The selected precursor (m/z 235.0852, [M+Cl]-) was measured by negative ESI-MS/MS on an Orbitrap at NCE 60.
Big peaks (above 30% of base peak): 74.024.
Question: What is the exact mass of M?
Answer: 200.1161
Question: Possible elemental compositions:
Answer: C9H16N2O3 (-1.5 ppm)
Question: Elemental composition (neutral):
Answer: C9H16N2O3
Question: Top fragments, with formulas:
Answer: 74.024 C2H4NO2-
Question: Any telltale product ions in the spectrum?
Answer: 74.024 = glycinate
Question: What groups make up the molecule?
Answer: carboxylic acid; urea
Question: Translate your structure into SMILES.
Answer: O=C(O)CNC(=O)NC1CCCCC1
Question: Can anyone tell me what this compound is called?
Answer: N-[(CYCLOHEXYLAMINO)CARBONYL]GLYCINE
